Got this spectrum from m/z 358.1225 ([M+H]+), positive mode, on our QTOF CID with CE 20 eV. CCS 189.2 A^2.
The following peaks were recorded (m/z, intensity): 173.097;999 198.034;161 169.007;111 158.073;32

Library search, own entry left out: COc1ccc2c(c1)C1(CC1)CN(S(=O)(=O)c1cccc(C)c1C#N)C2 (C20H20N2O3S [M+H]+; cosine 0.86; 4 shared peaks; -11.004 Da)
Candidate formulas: C18H19N3O3S (+1.4 ppm), C9H18F2N7O4P (+7.4 ppm), C14H15N9OS (+9.0 ppm); 86 CHNOPSFCl formulas within 10 ppm
Formula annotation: C18H19N3O3S
Structure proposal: COc1ccc(C2=CCN(C(=O)c3csc(NC(C)=O)n3)CC2)cc1
Common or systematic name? N-{4-[4-(4-methoxyphenyl)-1,2,3,6-tetrahydropyridine-1-carbonyl]-1,3-thiazol-2-yl}acetamide
